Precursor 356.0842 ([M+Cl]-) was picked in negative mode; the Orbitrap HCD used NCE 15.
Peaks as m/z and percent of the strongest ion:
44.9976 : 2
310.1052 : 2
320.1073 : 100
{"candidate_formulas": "C15H19N3O3S (+0.3 ppm), C13H21F2N3S2 (+0.9 ppm), C10H22F3N3OS2 (-2.6 ppm), C10H14F3N7O2 (-4.1 ppm), C12H17F6NO2 (-4.8 ppm); 27 CHNOPSFCl formulas within 5 ppm", "formula": "C15H19N3O3S", "fragments": "320.1073 C15H18N3O3S-", "neutral_losses": "ClH (hydrogen chloride) to 320.1073", "smiles": "Cc1noc2ncc(S(=O)(=O)NCCC3=CCCCC3)cc12"}
